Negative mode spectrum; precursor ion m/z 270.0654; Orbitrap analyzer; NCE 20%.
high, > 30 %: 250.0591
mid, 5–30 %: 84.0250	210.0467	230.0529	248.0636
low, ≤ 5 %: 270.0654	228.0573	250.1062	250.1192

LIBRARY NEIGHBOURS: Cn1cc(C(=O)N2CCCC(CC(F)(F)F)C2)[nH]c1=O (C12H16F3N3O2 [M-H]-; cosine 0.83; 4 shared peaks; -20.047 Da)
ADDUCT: [M-H]-
FORMULA: C12H9F4N3
GROUPS: benzene ring; pyrimidine; trifluoromethyl; aryl fluoride
SMILES: Fc1ccc2ncnc(NC3CC3C(F)(F)F)c2c1
